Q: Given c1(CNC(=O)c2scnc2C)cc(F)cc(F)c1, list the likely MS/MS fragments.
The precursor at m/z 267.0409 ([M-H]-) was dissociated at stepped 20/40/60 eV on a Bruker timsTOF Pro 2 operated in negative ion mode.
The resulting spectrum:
strong (>30%): 70.9967 98.0075 168.0266
medium (5-30%): 93.0147 113.0207 140.0312 267.0397
Collision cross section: 157.0
